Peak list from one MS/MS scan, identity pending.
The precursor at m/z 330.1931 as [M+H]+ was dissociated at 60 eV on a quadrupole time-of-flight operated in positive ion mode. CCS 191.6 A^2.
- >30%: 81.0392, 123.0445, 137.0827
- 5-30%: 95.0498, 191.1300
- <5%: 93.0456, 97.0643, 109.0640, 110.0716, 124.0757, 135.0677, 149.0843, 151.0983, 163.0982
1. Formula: C17H23N5O2
2. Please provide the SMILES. C1CC(NC(=O)c2cc(C)oc2C)CCN1c1cc(NC)ncn1
